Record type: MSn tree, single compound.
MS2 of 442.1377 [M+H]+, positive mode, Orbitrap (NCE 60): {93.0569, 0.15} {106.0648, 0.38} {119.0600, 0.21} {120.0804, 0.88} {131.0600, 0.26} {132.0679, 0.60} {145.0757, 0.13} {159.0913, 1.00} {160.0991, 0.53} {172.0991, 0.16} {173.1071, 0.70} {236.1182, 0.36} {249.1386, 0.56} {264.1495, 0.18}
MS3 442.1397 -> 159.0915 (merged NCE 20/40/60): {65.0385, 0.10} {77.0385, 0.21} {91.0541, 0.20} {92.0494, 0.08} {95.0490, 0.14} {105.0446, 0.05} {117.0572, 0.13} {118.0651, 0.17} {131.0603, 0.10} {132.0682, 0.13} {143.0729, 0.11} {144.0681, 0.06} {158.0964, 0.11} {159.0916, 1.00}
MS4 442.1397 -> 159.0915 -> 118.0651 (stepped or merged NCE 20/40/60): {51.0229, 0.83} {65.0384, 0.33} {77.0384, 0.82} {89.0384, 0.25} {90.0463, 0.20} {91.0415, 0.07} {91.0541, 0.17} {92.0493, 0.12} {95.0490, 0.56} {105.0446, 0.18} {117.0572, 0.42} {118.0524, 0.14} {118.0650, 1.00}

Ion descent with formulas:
C23H22F2N3O2S+ -(C13H11F2NO2S)-> C10H11N2+ -(C2H3N)-> C8H8N+
Which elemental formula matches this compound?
C23H21F2N3O2S
In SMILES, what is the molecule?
CCn1c(CCc2ccccc2NS(=O)(=O)c2cc(F)ccc2F)nc2ccccc21
Proposed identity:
N-{2-[2-(1-ETHYL-1H-1,3-BENZODIAZOL-2-YL)ETHYL]PHENYL}-2,5-DIFLUOROBENZENE-1-SULFONAMIDE
